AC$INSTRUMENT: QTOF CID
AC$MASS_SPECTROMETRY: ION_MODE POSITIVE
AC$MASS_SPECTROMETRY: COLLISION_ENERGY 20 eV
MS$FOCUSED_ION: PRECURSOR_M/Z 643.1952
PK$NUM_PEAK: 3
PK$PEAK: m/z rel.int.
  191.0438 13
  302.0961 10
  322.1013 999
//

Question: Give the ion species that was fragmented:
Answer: [2M+H]+
Question: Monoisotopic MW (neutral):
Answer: 321.0936
Question: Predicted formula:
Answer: C12H14F3N3O4
Question: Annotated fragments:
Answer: 322.1013 C12H15F3N3O4+
